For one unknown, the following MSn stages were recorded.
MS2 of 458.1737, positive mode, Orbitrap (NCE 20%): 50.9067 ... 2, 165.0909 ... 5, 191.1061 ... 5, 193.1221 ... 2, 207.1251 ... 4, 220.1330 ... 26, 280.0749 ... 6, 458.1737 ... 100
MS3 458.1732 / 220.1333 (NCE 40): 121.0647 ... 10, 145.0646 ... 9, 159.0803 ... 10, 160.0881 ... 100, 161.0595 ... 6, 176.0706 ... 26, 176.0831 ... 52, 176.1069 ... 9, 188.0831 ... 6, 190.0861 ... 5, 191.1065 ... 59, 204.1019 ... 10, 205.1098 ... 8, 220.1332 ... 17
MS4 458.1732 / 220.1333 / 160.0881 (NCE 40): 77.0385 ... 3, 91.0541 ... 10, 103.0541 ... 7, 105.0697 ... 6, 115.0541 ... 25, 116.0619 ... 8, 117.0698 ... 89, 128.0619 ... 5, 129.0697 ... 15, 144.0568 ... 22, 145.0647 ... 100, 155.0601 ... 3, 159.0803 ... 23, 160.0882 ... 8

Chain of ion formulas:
C23H28N3O5S+, minus C10H10N2O3S gives C13H18NO2+, minus C2H6NO gives C11H12O+
1. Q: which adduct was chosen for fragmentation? [M+H]+
2. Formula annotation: C23H27N3O5S
3. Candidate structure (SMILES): CCOC(=O)c1sc2nc(CN3CCc4cc(OC)c(OC)cc4C3C)[nH]c(=O)c2c1C
